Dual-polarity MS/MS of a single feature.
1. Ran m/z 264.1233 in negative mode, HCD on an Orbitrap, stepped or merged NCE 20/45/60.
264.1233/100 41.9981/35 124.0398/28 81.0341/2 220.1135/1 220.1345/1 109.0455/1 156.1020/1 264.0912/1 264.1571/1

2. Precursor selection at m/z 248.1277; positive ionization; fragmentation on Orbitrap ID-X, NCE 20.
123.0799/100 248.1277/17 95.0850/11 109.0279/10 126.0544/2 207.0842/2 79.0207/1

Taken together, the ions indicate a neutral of 265.1306 from 264.1233 as [M-H]-, 265.1310 from 248.1277 as [M+H-H2O]+.
Formula: C14H19NO4
Fragments: from the [M+H-H2O]+ precursor, 123.0799 C8H11O+, 109.0279 C6H5O2+, 95.0850 C7H11+
Smiles: Cc1occc1C(=O)NC1CCCCCC1C(=O)O
